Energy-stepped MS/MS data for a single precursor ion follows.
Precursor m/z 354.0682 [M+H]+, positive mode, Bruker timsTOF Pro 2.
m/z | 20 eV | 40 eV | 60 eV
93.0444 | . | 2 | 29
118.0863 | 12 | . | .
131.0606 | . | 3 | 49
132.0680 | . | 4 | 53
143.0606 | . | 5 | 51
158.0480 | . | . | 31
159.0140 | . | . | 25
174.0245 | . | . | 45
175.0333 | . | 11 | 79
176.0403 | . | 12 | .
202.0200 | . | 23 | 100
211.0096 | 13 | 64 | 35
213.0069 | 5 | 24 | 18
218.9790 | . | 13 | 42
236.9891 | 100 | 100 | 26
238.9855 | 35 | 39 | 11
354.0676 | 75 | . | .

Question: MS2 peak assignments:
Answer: 236.9891 C10H6ClN2OS+, 218.9790 C10H4ClN2S+, 211.0096 C9H8ClN2S+, 176.0403 C9H8N2S+, 175.0333 C9H7N2S+, 174.0245 C9H6N2S+, 159.0140 C9H5NS+, 118.0863 C5H12NO2+
Question: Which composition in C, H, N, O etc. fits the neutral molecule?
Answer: C15H16ClN3O3S
Question: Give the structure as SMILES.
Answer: N(C(=O)NC1(CO)CCOC1)c1cccnc1-c1ccc(Cl)s1
